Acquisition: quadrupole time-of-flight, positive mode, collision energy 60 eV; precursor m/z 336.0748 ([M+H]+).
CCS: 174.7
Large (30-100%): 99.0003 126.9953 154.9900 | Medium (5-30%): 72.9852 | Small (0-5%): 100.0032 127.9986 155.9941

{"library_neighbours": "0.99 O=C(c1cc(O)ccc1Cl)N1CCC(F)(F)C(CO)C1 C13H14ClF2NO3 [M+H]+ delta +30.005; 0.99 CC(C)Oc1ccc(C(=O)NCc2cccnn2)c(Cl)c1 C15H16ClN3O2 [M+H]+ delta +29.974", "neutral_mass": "335.0673", "formula": "C15H14ClN3O4", "groups": "ester, amide, phenol, methoxy, benzene ring, pyrazole, aryl chloride", "smiles": "COC(=O)c1n[nH]c2c1CN(C(=O)c1cc(O)ccc1Cl)CC2"}
